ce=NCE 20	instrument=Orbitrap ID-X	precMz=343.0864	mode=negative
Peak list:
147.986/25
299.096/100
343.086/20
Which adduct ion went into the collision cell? [M-H]-
State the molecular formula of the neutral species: C16H16N4O3S
Product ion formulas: 299.096 C15H15N4OS-; 147.986 C7H2NOS-
Which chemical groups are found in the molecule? carboxylic acid, amide, thiophene, pyrazole
Annotated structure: Cn1nccc1CN(C(=O)c1cc2scc(C(=O)O)c2[nH]1)C1CC1
